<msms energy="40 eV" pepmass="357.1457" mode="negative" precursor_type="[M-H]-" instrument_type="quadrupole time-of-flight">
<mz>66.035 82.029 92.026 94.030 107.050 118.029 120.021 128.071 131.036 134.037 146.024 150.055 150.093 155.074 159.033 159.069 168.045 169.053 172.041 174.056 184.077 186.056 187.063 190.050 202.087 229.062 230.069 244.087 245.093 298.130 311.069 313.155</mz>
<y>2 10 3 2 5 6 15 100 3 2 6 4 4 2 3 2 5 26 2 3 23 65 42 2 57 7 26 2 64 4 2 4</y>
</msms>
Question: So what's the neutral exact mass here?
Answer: 358.1529
Question: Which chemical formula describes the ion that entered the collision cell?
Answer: C19H21N2O5-
Question: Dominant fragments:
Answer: 245.093 C13H13N2O3-; 186.056 C11H8NO2-; 128.071 C6H10NO2-
Question: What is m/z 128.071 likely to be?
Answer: C6H10NO2-
Question: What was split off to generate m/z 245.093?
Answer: C6H8O2
Question: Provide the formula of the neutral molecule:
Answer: C19H22N2O5
Question: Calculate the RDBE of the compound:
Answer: 10
Question: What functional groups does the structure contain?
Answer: carboxylic acid, amide, methoxy, benzene ring, pyrrolidine
Question: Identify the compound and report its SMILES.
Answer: C1(C)(C(=O)O)CCN(C(=O)CCc2ncc(-c3ccc(OC)cc3)o2)C1
Question: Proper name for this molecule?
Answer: 1-{3-[5-(4-methoxyphenyl)-1,3-oxazol-2-yl]propanoyl}-3-methylpyrrolidine-3-carboxylic acid
